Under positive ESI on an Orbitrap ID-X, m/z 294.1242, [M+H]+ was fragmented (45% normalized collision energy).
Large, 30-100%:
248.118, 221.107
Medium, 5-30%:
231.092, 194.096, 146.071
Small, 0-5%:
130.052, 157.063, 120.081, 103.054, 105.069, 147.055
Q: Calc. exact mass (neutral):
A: 293.1164
Q: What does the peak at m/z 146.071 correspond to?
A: C8H8N3+
Q: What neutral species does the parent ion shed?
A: CH2O2 (formic acid (or H2O + CO)) to 248.118
Q: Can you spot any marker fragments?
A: 120.081 = phenylalanine immonium
Q: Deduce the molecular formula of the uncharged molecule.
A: C17H15N3O2
Q: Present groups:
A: carboxylic acid, aniline nitrogen, benzene ring, pyrimidine
Q: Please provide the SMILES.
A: c1ccccc1CC(Nc1ncnc2ccccc12)C(=O)O
